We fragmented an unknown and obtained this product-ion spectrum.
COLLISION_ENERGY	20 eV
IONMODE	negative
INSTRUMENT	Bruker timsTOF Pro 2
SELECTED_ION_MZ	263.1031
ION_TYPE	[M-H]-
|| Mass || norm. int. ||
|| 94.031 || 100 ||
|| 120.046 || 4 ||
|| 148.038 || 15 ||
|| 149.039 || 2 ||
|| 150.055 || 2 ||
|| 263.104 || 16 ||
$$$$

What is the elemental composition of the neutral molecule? C13H16N2O4. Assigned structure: CC(Oc1cccnc1)C(=O)N1CCCC1C(=O)O.
